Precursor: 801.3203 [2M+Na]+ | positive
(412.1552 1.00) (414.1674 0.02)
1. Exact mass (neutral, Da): 389.1652
2. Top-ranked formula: C22H20FN5O
3. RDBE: 15
4. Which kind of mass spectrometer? Bruker timsTOF Pro 2
5. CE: 20 eV
6. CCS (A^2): 280.9
